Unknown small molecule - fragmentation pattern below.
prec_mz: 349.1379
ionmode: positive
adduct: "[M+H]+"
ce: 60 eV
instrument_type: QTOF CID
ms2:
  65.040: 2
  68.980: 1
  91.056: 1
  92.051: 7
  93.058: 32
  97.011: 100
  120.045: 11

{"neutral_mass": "348.1296", "formula": "C21H20N2OS", "rdbe": "13", "smiles": "O=C(Cc1ccncc1)N(Cc1cccs1)C1Cc2ccccc2C1"}
